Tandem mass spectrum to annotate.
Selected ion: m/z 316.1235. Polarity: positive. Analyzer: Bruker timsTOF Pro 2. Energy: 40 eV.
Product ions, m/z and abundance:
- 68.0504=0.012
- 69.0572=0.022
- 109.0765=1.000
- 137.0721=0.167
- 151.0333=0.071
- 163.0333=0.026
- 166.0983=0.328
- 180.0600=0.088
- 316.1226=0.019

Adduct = [M+H]+
Formula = C15H17N5OS
Smiles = Cc1n[nH]c(C)c1CC(=O)N1CCc2c(sc(N)c2C#N)C1
